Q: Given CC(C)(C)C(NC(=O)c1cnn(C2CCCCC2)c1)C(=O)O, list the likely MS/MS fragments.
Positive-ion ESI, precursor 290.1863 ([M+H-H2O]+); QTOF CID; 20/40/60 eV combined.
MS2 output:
95.0236 (81) | 177.1024 (100) | 262.1812 (4) | 262.1912 (11)
